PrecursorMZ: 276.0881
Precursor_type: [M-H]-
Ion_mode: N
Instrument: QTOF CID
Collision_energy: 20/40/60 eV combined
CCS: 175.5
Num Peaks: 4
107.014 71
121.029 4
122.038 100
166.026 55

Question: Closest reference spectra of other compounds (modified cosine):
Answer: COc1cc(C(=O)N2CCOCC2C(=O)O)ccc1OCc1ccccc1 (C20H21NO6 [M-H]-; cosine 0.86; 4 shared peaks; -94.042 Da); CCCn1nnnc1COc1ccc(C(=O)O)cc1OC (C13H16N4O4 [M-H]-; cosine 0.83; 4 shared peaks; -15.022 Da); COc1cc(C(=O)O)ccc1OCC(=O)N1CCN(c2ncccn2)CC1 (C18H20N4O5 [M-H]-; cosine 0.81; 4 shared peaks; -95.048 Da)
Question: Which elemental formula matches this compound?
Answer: C14H15NO5
Question: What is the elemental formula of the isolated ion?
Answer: C14H14NO5-
Question: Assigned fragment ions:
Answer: 166.026 C8H6O4-, 122.038 C7H6O2-, 107.014 C6H3O2-
Question: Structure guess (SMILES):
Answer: COc1cc(C(=O)O)ccc1OCc1nc(C)c(C)o1
